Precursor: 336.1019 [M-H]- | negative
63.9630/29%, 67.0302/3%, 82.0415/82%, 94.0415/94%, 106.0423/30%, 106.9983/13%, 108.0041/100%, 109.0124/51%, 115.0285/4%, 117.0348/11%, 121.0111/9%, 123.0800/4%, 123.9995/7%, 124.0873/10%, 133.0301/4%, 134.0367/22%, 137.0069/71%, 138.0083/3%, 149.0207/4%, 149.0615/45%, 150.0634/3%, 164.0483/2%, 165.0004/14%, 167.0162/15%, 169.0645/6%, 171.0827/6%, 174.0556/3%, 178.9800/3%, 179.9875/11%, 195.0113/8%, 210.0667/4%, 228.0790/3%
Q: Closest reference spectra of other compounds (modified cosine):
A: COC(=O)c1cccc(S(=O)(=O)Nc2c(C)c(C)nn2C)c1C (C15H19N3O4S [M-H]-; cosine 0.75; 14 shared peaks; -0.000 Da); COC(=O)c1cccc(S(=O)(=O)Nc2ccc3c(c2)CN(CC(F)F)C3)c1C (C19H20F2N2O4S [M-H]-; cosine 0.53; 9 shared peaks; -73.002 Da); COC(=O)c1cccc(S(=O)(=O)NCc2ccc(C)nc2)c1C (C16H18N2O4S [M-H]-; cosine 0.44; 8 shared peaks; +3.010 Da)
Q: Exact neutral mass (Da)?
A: 337.1096
Q: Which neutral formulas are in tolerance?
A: C15H19N3O4S (-1.3 ppm), C16H20NO5P (+3.8 ppm), C11H20F4NO4P (+7.6 ppm), C13H22ClFN3O2P (-9.0 ppm); 67 CHNOPSFCl formulas within 10 ppm
Q: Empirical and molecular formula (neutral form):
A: C15H19N3O4S
Q: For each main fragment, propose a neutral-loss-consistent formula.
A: 137.0069 C7H5OS-; 94.0415 C4H4N3-; 82.0415 C3H4N3-
Q: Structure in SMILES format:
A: CCCn1nccc1NS(=O)(=O)c1cccc(C(=O)OC)c1C
Q: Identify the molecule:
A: methyl 2-methyl-3-[(1-propyl-1H-pyrazol-5-yl)sulfamoyl]benzoate
Q: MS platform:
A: Bruker timsTOF Pro 2
Q: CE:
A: 60 eV
Q: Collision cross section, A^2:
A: 177.1
